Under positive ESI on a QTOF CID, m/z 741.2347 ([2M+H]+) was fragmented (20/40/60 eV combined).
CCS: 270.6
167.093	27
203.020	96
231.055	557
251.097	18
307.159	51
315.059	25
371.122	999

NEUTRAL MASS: 370.1133
FORMULA: C15H22N4O3S2
PRECURSOR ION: C30H45N8O6S4+
RDBE: 7
NAME: 5-{1-[(5-tert-butylthiophen-2-yl)sulfonyl]piperidin-4-yl}-2,3-dihydro-1H-1,2,4-triazol-3-one
SMILES: CC(C)(C)c1ccc(S(=O)(=O)N2CCC(c3nc(=O)[nH][nH]3)CC2)s1
